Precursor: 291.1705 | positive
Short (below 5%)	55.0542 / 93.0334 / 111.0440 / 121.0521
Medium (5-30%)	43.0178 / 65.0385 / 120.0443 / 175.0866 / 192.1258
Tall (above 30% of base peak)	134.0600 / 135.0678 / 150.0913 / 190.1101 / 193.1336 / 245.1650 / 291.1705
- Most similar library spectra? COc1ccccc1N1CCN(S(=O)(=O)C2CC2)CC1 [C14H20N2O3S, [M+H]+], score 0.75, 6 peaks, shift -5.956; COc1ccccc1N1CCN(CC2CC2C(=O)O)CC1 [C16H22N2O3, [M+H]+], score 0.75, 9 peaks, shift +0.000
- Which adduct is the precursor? [M+H]+
- Anyone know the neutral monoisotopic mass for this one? 290.1630
- Write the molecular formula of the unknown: C16H22N2O3
- formula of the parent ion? C16H23N2O3+
- Assigned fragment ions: 245.1650 C15H21N2O+, 190.1101 C11H14N2O+, 150.0913 C9H12NO+, 135.0678 C8H9NO+, 134.0600 C8H8NO+
- Neutral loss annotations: CH2O2 (formic acid (or H2O + CO)) to 245.1650
- Substructure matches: carboxylic acid, methoxy, tertiary amine, aniline nitrogen, benzene ring, piperazine
- Canonical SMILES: COc1ccccc1N1CCN(C(C(=O)O)C2CC2)CC1
- Instrument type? Orbitrap ID-X, MSn scans merged into one pseudo-MS2
- Which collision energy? stepped or merged NCE 20/30/40/60
